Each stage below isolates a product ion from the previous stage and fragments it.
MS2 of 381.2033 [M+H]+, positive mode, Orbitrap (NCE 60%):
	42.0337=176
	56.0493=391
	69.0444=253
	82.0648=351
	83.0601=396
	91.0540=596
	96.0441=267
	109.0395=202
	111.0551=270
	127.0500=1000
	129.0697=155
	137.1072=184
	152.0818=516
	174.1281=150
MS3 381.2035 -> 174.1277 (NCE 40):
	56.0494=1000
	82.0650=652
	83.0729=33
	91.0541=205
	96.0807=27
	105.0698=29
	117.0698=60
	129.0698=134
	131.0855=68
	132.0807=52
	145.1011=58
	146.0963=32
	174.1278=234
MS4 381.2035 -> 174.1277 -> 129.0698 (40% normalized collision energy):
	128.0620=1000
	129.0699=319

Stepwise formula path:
C20H25N6O2+ -(C8H9N5O2)-> C12H16N+ -(C2H7N)-> C10H9+
FORMULA	C20H24N6O2
SMILES	Cc1nnc(Cn2nnc(C(=O)N3CCC(Cc4ccccc4)CC3)c2C)o1
